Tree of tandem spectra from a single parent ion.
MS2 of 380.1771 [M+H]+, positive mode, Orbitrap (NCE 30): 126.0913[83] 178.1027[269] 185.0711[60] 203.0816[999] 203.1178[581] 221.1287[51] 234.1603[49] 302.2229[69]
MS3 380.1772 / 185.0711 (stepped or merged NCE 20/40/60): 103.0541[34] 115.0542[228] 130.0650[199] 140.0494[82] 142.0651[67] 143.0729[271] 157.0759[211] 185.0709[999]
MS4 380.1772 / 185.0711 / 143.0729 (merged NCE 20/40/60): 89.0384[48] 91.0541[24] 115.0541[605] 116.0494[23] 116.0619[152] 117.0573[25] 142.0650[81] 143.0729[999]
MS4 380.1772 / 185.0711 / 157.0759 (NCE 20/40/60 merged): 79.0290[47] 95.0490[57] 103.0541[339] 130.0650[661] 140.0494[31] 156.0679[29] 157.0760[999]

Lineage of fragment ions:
C22H23FN3O2+, minus C11H14FNO gives C11H9N2O+, minus CNO gives C10H9N+
C22H23FN3O2+, minus C11H14FNO gives C11H9N2O+, minus CO gives C10H9N2+
formula: C22H22FN3O2
smiles: O=C(CCCc1ccc2[nH]c(=O)[nH]c2c1)N1CC2(CCC2)c2c(F)cccc21
